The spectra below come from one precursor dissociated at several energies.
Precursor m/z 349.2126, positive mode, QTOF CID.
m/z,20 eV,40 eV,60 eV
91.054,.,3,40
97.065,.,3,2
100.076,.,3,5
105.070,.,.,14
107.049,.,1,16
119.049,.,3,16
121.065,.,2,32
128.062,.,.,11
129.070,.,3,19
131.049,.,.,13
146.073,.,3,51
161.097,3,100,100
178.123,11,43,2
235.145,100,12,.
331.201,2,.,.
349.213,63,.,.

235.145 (C13H19N2O2+) rules the low-energy spectrum, and 161.097 (C11H13O+) rules the high-energy one.
Identify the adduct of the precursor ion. [M+H]+
Propose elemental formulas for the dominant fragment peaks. 235.145 C13H19N2O2+, 178.123 C11H16NO+, 161.097 C11H13O+, 146.073 C10H10O+, 131.049 C9H7O+, 129.070 C10H9+, 128.062 C10H8+, 121.065 C8H9O+
What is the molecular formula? C19H28N2O4
Which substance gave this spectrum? 2-{[4-(hydroxymethyl)oxan-4-yl]amino}-1-[2-(3-methoxyphenyl)pyrrolidin-1-yl]ethan-1-one
Predicted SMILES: C1CC(c2cccc(OC)c2)N(C(=O)CNC2(CO)CCOCC2)C1
